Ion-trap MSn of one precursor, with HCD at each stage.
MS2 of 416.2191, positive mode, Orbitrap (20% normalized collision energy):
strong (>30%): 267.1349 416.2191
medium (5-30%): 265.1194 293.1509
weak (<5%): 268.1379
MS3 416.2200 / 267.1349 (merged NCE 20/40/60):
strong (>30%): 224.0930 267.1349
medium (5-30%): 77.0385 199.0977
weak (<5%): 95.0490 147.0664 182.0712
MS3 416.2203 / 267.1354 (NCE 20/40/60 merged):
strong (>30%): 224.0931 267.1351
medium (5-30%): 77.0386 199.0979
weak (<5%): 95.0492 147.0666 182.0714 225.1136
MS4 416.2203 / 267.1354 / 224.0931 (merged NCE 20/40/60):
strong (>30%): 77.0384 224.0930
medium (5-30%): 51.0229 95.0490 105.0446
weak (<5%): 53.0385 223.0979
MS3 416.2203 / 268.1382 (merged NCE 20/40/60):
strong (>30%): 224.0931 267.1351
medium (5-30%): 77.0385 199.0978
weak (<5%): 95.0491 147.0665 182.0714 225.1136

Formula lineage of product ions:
C23H26N7O+, minus C9H11NO gives C14H15N6+, minus C2H5N gives C12H10N5+
{"adduct": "[M+H]+", "formula": "C23H25N7O", "smiles": "COc1ccccc1N1CCN(c2nc(Nc3ccccc3)c3cnn(C)c3n2)CC1"}
